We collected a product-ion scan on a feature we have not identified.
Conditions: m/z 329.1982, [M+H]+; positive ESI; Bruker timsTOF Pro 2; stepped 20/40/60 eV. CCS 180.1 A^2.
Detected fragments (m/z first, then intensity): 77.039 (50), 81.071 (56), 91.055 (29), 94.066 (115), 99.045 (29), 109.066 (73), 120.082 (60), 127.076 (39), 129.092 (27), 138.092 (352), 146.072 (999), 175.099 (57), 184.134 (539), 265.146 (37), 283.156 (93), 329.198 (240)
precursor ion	C18H25N4O2+
fragments	283.156 C16H19N4O+; 184.134 C10H18NO2+; 146.072 C8H8N3+; 138.092 C8H12NO+; 94.066 C6H8N+
formula	C18H24N4O2
rdbe	9
smiles	C12(CCCO1)C(NCc1nncn1-c1ccccc1)CC2OCC
name	rac-(3R,4R)-3-ethoxy-N-[(4-phenyl-4H-1,2,4-triazol-3-yl)methyl]-5-oxaspiro[3.4]octan-1-amine
